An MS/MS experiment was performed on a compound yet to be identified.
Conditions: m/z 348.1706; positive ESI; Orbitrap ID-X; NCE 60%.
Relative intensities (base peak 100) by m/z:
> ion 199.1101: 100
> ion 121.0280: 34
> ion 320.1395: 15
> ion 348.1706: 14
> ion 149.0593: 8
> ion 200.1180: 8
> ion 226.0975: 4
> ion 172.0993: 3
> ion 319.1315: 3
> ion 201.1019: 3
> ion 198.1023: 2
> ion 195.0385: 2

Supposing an [M+H]+ ion, M works out to 348.1706 - 1.0073 = 347.1633 Da.
Candidates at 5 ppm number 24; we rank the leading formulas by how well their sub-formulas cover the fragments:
C21H21N3O2 -0.2 ppm, 99%
C11H19F2N9O2 +1.0 ppm, 99%
C12H23FN7O2P -0.5 ppm, 92%
C18H22FN3O3 -3.4 ppm, 89%
Tie-break: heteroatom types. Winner C21H21N3O2 (-0.2 ppm, RDBE 13); runner-up C11H19F2N9O2 needs more element kinds.
My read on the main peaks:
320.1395 C19H18N3O2+, loss of ethylene (C2H4)
200.1180 C12H14N3+, loss of C9H8O2
199.1101 C12H13N3+, loss of C9H9O2
149.0593 C9H9O2+, loss of C12H13N3
121.0280 C7H5O2+, loss of C14H17N3
Annotated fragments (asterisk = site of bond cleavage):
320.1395 *Oc1ccc(C(=O)Nc2cccc(-c3cnc4n3CCC4)c2)cc1
200.1180 *Nc1cccc(-c2cnc3n2CCC3)c1
199.1101 *Nc1cccc(-c2cnc3n2CCC3)c1
149.0593 *C(=O)c1ccc(OCC)cc1
The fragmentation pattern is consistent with CCOc1ccc(C(=O)Nc2cccc(-c3cnc4n3CCC4)c2)cc1, formula C21H21N3O2.
